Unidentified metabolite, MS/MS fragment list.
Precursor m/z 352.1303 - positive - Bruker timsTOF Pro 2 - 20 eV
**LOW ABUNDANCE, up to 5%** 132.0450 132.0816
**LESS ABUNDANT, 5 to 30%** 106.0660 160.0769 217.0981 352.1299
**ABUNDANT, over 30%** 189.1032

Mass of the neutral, [M+H]+ basis: 352.1303 - 1.0073 = 351.1230 Da
Of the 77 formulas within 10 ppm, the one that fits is C19H17N3O4 (+3.2 ppm, RDBE 13).
My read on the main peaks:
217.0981 C12H13N2O2+, loss of C7H5NO2
189.1032 C11H13N2O+, loss of C8H5NO3
160.0769 C10H10NO+, loss of C9H8N2O3
106.0660 C7H8N+, loss of C12H10N2O4
Match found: C19H17N3O4 / CN(C(=O)c1cc(-c2ccco2)on1)C1CCN(c2ccccc2)C1=O
